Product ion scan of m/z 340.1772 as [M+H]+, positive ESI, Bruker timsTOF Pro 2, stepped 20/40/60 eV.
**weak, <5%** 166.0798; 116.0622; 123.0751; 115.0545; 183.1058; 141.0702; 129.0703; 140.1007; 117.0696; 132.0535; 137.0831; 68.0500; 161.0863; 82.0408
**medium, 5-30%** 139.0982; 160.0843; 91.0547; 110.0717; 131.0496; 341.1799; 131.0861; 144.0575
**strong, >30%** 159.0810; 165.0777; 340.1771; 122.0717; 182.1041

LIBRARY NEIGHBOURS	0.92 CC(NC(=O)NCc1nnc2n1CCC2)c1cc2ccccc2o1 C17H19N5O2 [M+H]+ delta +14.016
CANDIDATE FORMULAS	C18H21N5O2 (+1.2 ppm), C10H25N7O4S (+3.1 ppm), C17H26ClN3O2 (-4.2 ppm), C12H23F2N5O4 (-5.6 ppm), C10H26ClN9S (-6.2 ppm); 33 CHNOPSFCl formulas within 10 ppm
FORMULA	C18H21N5O2
SMILES	N(C(=O)NCc1nnc2n1CCC2)C(C)c1oc2ccccc2c1C
